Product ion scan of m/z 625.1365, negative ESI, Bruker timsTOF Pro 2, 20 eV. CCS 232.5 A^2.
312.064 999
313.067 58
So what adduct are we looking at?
[2M-H]-
What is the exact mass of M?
313.0717
Which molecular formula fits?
C14H16ClNO5
For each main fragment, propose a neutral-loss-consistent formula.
312.064 C14H15ClNO5-
